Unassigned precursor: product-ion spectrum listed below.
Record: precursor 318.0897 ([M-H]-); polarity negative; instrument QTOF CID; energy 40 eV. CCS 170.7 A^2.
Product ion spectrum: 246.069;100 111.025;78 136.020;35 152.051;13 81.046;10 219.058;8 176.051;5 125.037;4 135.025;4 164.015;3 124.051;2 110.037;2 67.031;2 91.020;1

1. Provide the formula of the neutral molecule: C15H14FN3O4
2. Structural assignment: Cn1ncc(C(=O)O)c1C(=O)NC1CCOc2ccc(F)cc21
